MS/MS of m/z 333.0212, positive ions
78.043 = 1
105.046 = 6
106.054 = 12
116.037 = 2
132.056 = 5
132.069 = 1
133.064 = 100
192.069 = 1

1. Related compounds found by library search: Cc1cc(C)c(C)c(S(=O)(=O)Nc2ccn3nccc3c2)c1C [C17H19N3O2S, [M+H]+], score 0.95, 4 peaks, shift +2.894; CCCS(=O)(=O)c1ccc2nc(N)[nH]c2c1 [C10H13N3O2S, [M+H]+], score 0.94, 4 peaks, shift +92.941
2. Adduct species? [M+H]+
3. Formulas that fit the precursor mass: C9H12ClF2N2O5P (-0.4 ppm), C14H9ClN4O2S (+1.4 ppm), C10H7F6N2O2P (-3.0 ppm), C8H14Cl2N4O4S (+8.0 ppm), C8H9Cl2F3N6O (-8.4 ppm); 118 CHNOPSFCl formulas within 10 ppm
4. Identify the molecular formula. C14H9ClN4O2S
5. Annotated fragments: 132.056 C7H6N3+
6. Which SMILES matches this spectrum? N#Cc1ccc(S(=O)(=O)Nc2cccc3[nH]ncc23)c(Cl)c1
7. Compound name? 2-chloro-4-cyano-N-(1H-indazol-4-yl)benzene-1-sulfonamide
8. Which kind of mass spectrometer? Bruker timsTOF Pro 2
9. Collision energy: 40 eV
10. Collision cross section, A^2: 178.0
